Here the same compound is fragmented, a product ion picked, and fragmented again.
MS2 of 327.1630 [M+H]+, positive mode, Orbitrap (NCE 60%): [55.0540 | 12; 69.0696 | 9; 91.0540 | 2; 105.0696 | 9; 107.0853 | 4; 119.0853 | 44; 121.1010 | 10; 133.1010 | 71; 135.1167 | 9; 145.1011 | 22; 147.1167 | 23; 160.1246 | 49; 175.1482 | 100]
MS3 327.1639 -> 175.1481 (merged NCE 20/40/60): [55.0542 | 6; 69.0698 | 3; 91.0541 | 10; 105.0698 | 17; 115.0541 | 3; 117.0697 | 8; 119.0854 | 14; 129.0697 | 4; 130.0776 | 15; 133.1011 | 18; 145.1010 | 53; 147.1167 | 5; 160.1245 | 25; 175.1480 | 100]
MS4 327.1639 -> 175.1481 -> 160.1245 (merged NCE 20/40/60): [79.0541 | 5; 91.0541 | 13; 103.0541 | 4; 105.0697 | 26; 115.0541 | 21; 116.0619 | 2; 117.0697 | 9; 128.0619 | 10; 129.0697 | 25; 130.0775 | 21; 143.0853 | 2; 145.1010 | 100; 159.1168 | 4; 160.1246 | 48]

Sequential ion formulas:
C18H23N4S+ -(C5H4N4S)-> C13H19+ -(CH3)-> C12H16+
FORMULA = C18H22N4S
SMILES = Cc1cc(C(C)(C)C)cc(C)c1CSc1ncnc2nc[nH]c12
